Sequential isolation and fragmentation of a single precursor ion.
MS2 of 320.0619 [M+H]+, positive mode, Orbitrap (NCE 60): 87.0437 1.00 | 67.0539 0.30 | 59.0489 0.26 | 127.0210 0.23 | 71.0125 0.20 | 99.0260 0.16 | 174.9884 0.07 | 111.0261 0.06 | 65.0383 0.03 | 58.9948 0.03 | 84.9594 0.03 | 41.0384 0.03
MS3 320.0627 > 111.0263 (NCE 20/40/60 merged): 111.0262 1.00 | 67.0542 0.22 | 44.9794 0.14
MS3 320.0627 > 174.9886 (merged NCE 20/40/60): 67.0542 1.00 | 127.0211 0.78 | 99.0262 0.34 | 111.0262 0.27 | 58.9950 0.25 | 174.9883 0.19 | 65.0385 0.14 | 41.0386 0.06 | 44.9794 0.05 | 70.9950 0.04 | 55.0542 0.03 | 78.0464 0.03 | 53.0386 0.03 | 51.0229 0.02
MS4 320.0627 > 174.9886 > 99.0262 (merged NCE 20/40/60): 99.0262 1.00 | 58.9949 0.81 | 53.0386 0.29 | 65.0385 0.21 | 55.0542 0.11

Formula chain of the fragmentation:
C12H18NO5S2+ -(C6H11NO5S)-> C6H7S+
C12H18NO5S2+ -(C6H11NO3)-> C6H7O2S2+ -(CO2S)-> C5H7S+
FORMULA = C12H17NO5S2
SMILES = Cc1cc(S(=O)(=O)NC(=O)CC2OCCCO2)sc1C
